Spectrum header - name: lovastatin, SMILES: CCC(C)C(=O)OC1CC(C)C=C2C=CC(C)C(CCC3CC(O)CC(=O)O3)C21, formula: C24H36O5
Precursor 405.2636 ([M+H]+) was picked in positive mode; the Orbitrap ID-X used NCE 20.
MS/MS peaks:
TALL (over 30%): 173.133 [C13H17+], 199.149 [C15H19+], 225.164 [C17H21+], 243.175 [C17H23O+], 267.175 [C19H23O+], 285.186 [C19H25O2+] | MEDIUM (5 to 30%): 107.086 [C8H11+], 143.071 [C7H11O3+], 159.117 [C12H15+], 169.102 [C13H13+], 171.117 [C13H15+], 201.164 [C15H21+], 223.149 [C17H19+], 239.180 [C18H23+], 249.164 [C19H21+], 303.196 [C19H27O3+]
